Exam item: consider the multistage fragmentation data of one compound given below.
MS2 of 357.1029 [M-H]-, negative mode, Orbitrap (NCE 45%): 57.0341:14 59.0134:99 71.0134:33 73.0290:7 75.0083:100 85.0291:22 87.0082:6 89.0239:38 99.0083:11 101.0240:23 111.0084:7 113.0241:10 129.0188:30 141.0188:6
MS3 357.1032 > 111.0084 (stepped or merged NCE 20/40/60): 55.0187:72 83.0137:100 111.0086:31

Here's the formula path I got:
C12H21O12- -(C7H18O9)-> C5H3O3-
Q: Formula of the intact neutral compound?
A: C12H22O12
Q: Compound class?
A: Lipids and lipid-like molecules > Fatty Acyls > Fatty acyl glycosides
Q: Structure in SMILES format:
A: O=C(O)C(O)C(O)C(OC1OC(CO)C(O)C(O)C1O)C(O)CO
Q: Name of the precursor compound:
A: Lactobionic acid
